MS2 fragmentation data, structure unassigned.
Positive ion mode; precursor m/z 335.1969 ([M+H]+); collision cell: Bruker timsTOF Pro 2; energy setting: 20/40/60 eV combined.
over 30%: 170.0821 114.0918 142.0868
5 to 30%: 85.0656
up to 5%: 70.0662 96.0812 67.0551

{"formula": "C18H26N2O4", "smiles": "CCOc1cccc(CCNC(=O)CN2CCCCC(O)C2=O)c1"}
